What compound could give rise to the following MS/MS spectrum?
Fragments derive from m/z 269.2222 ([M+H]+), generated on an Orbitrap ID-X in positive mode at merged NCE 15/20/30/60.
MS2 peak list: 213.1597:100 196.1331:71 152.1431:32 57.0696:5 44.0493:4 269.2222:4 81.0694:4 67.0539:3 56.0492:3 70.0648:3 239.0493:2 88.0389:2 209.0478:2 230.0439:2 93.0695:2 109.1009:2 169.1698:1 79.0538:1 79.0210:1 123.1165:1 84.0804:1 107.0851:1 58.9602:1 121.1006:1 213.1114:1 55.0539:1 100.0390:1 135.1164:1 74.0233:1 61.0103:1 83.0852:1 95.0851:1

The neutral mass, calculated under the [M+H]+ assumption, is 269.2222 - 1.0073 = 268.2149 Da.
At 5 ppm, C15H28N2O2 stands as the lone formula (error -0.6 ppm, RDBE 3).
Observed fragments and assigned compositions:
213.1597 C11H21N2O2+, loss of butene (C4H8)
196.1331 C11H18NO2+, loss of C4H11N
152.1431 C10H18N+, loss of C5H11NO2
81.0694 C6H9+, loss of C9H20N2O2
57.0696 C4H9+, loss of C11H20N2O2; butyl cation
44.0493 C2H6N+, loss of C13H23NO2
Compound: CC(C)(C)OC(=O)N1CCC2(CCCCC2N)CC1; Formula: C15H28N2O2
